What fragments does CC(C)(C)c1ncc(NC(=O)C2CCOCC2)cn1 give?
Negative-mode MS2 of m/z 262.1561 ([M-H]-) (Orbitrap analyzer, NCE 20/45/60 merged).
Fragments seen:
262.1565 100
150.1031 58 C8H12N3-
246.1241 7 C13H16N3O2-
109.0276 5
135.0797 4 C7H9N3-
134.0718 4 C7H8N3-
111.0447 3 C6H7O2-
